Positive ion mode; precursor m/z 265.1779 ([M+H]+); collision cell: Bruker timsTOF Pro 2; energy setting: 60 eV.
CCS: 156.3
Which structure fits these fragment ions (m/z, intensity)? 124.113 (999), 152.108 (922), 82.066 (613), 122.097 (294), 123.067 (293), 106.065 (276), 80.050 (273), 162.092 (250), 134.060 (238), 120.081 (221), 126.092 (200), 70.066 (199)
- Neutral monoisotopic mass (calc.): 264.1699
- formula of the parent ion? C12H21N6O+
- Exercise: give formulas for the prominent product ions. 152.108 C9H14NO+, 124.113 C8H14N+, 123.067 C5H7N4+, 122.097 C8H12N+, 82.066 C5H8N+
- What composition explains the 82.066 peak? C5H8N+
- Formula: C12H20N6O
- Output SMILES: n1nnc(C2CCCN2C(=O)C2(CN(C)C)CC2)[nH]1
